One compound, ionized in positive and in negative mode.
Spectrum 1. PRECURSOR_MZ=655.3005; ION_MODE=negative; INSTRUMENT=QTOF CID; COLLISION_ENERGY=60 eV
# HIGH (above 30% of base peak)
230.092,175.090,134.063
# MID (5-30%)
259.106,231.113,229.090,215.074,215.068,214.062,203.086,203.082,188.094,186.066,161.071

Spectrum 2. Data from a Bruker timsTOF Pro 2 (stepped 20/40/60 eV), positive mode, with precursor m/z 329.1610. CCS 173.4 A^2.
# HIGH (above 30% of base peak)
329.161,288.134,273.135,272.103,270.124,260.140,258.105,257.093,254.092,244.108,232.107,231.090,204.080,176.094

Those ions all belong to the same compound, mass 328.1539 from 655.3005 as [2M-H]-, 328.1537 from 329.1610 as [M+H]+.
FORMULA	C17H20N4O3
FRAGMENTS	from the [2M-H]- precursor, 203.082 C11H11N2O2-, 186.066 C10H8N3O-, 175.090 C10H11N2O-, 161.071 C9H9N2O-
SMILES	CCc1onc(C)c1NC(=O)c1cc(C(C)C)nc2onc(C)c12
